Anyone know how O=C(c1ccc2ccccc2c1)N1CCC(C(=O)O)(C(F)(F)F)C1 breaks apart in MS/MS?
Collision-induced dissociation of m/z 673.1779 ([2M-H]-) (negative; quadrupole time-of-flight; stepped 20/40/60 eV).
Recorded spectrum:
n;m/z;RelativeIntensity
1;336.0849;1000
2;292.0954;838
3;252.0830;430
4;272.0893;215
5;232.0769;123
6;170.0612;62
7;206.0976;54
8;98.0415;30
